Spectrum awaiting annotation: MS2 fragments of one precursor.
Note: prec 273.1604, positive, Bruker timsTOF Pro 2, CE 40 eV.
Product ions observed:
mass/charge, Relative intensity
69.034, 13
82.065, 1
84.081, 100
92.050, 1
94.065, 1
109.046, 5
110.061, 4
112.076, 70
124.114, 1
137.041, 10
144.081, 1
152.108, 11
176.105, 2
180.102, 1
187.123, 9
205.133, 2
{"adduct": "[M+H]+", "neutral_mass": "272.1525", "precursor_ion": "C16H21N2O2+", "diagnostic_ions": "84.081 = tetrahydropyridinium (piperidine type)", "formula": "C16H20N2O2", "smiles": "C1CN(C(=O)C2CC2)CCC1C(=O)Nc1ccccc1"}
